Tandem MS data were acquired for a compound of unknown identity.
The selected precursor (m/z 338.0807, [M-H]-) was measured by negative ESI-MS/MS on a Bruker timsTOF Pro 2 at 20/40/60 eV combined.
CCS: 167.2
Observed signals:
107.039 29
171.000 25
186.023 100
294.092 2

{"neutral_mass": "339.0889", "fragments": "186.023 C7H8NO3S-; 171.000 C6H5NO3S-", "formula": "C14H17N3O5S", "smiles": "CCc1cc(CNS(=O)(=O)c2ccc(OC)c(C(=O)O)c2)[nH]n1", "name": "5-{[(3-ethyl-1H-pyrazol-5-yl)methyl]sulfamoyl}-2-methoxybenzoic acid"}
